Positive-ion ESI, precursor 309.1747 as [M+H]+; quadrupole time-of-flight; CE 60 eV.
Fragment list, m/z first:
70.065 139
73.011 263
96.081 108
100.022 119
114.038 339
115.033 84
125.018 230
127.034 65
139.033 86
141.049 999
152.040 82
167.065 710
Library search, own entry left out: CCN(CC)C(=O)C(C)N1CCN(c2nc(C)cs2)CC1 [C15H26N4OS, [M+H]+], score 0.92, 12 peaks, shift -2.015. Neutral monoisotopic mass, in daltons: 308.1671. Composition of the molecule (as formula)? C15H24N4OS. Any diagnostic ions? 70.065 = pyrrolinium (proline/pyrrolidine immonium). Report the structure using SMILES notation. Cc1csc(N2CCN(C(C)C(=O)N3CCCC3)CC2)n1.
